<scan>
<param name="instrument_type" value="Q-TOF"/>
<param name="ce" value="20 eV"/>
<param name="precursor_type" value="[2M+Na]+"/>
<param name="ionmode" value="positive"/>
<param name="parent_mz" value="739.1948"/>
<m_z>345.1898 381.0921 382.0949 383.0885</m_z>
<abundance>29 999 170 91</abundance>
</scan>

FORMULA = C15H22N2O4S2
